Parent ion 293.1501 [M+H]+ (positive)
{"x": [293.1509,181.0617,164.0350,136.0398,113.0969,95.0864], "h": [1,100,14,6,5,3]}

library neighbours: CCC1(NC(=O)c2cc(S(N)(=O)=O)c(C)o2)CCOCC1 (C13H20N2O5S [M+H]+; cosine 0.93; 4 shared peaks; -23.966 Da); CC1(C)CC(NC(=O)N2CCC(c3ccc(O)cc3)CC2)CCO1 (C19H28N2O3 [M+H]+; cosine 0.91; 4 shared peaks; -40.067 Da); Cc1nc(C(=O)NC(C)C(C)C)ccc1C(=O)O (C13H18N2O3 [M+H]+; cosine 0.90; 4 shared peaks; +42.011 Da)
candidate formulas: C15H20N2O4 (+1.8 ppm), C12H21FN2O5 (-2.1 ppm), C18H19F3 (-3.6 ppm), C15H20F4O (-7.5 ppm); 23 CHNOPSFCl formulas within 10 ppm
formula: C15H20N2O4
precursor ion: C15H21N2O4+
groups: carboxylic acid; amide; pyridine
smiles: CCC1(NC(=O)c2ccc(C(=O)O)c(C)n2)CCOCC1
instrument: Bruker timsTOF Pro 2
collision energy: 20 eV
ccs: 169.8
